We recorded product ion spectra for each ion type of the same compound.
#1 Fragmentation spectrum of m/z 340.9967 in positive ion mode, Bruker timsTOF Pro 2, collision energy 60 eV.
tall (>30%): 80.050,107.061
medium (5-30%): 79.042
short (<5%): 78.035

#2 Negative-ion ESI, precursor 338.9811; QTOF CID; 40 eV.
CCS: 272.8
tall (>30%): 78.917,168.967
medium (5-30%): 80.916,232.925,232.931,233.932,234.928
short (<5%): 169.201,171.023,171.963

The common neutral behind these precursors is 339.9894 from 340.9967 as [M+H]+; 339.9884 from 338.9811 as [M-H]-.
1. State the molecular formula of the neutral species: C13H13BrN2O2S
2. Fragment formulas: from the [M-H]- precursor, 171.023 C6H7N2O2S-; 168.967 C7H6Br-; 78.917 Br-
3. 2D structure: Cc1cc(Br)ccc1S(=O)(=O)NCc1ccncc1
